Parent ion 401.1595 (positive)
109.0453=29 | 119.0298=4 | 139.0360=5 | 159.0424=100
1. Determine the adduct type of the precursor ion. [M+H]+
2. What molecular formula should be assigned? C21H19F3N4O
3. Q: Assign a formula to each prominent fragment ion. 159.0424 C8H6F3+; 109.0453 C7H6F+
4. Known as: 2-butyl-6-{[3-(trifluoromethyl)phenyl]methyl}-5H,6H-[1,2,4]triazolo[1,5-c]quinazolin-5-one
5. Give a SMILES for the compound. CCCCc1nc2c3ccccc3n(Cc3cccc(C(F)(F)F)c3)c(=O)n2n1
6. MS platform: Bruker timsTOF Pro 2
7. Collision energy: 60 eV
8. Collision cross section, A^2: 195.4
